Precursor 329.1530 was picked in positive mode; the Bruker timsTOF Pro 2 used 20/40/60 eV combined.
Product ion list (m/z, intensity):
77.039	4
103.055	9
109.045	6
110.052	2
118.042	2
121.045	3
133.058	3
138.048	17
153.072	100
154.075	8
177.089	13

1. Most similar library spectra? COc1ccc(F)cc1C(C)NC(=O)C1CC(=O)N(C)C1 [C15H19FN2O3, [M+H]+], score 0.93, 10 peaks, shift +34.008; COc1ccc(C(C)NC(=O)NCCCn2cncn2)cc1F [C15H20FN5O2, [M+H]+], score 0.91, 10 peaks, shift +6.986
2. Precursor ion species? [M+H]+
3. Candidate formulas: C14H22FN4O2P (-2.2 ppm), C16H17FN6O (+2.9 ppm), C14H27F2O2PS (+6.0 ppm); 49 CHNOPSFCl formulas within 10 ppm
4. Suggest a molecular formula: C16H17FN6O
5. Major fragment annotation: 153.072 C9H10FO+, 121.045 C8H6F+, 109.045 C7H6F+
6. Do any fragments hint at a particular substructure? 109.045 = fluorobenzyl
7. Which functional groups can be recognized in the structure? methoxy; benzene ring; pyrazole; pyrimidine; aryl fluoride
8. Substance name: N4-[1-(3-fluoro-4-methoxyphenyl)ethyl]-6-(1H-pyrazol-1-yl)pyrimidine-4,5-diamine
9. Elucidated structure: COc1ccc(C(C)Nc2ncnc(-n3cccn3)c2N)cc1F
